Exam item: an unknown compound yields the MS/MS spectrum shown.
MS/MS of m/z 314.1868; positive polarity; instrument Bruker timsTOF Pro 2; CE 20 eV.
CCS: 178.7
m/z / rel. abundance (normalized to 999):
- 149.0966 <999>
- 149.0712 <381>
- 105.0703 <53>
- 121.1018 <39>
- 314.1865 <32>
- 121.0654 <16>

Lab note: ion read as [M+H]+, so M = 314.1868 - 1.0073 = 313.1795 Da.
Mass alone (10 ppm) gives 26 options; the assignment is C18H23N3O2, error +1.6 ppm, RDBE 9.
Peak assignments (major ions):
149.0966 C10H13O+, loss of C8H11N3O
149.0712 C8H9N2O+, loss of C10H15NO
121.1018 C9H13+, loss of C9H11N3O2
105.0703 C8H9+, loss of C10H15N3O2
Interpreted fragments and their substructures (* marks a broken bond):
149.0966 *Cc1ccc(C)cc1OCC
149.0712 *C(=O)c1cnn2c1CCCC2
105.0703 *Cc1ccc(C)cc1*
These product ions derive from CCOc1cc(C)ccc1CNC(=O)c1cnn2c1CCCC2, molecular formula C18H23N3O2.
